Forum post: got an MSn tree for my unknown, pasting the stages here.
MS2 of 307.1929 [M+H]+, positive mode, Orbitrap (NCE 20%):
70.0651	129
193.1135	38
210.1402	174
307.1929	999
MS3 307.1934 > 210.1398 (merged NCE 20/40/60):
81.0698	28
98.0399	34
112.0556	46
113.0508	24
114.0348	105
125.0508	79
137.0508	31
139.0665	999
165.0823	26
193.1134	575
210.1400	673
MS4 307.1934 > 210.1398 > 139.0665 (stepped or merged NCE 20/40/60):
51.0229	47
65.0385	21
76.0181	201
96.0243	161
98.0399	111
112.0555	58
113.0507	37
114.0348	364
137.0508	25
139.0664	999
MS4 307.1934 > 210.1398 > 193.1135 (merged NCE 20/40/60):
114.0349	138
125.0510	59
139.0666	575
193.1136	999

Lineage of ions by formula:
C16H24FN4O+ -(C5H7NO)-> C11H17FN3+ -(C4H9N)-> C7H8FN2+
C16H24FN4O+ -(C5H7NO)-> C11H17FN3+ -(H3N)-> C11H14FN2+
Formula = C16H23FN4O
Smiles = O=C(NCC1CCCN(c2ccc(F)cn2)C1)C1CCCN1
